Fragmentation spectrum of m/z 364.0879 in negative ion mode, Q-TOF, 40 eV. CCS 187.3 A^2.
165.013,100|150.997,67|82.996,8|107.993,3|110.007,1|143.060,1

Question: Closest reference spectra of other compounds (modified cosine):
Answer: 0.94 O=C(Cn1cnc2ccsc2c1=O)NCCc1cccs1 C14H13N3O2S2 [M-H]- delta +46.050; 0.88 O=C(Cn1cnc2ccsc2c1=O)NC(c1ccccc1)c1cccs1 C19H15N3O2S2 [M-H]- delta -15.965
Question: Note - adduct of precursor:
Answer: [M-H]-
Question: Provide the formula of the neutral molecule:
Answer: C18H15N5O2S
Question: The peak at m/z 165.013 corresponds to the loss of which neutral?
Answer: C11H9N3O
Question: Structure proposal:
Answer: O=C(Cn1cnc2sccc2c1=O)NCc1cnn(-c2ccccc2)c1
